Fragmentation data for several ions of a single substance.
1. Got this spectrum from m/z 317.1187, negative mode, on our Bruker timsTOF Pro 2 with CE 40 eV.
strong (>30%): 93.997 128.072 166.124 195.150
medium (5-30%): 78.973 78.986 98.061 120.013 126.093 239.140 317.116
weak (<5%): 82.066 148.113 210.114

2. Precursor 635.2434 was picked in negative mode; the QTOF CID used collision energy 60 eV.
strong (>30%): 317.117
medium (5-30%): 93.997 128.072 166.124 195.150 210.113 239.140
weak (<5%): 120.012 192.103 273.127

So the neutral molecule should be 318.1260 from 317.1187 as [M-H]-, 318.1253 from 635.2434 as [2M-H]-.
Question: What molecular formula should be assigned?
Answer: C13H22N2O5S
Question: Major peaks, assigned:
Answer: from the [M-H]- precursor, 195.150 C11H19N2O-, 166.124 C10H16NO-, 128.072 C6H10NO2-, 120.013 C3H6NO2S-, 93.997 CH4NO2S-
Question: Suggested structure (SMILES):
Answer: CS(=O)(=O)N1CCCC(C(=O)NC2(C(=O)O)CCCC2)C1
Question: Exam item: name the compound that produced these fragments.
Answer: 1-(1-methanesulfonylpiperidine-3-amido)cyclopentane-1-carboxylic acid
